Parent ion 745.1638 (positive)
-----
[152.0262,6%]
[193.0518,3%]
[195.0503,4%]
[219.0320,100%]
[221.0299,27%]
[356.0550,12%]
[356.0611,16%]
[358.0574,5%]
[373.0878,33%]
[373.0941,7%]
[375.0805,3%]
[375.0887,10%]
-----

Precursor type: [2M+H]+. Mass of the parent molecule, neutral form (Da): 372.0789. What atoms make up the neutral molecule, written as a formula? C18H14ClFN4O2. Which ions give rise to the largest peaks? 219.0320 C11H8ClN2O+. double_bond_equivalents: 13. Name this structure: N-(4-carbamoyl-2-fluorophenyl)-1-(3-chlorophenyl)-5-methyl-1H-pyrazole-4-carboxamide. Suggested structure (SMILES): c1(C)c(C(=O)Nc2ccc(C(N)=O)cc2F)cnn1-c1cccc(Cl)c1. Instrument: Bruker timsTOF Pro 2. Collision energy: 60 eV. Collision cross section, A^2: 262.8.
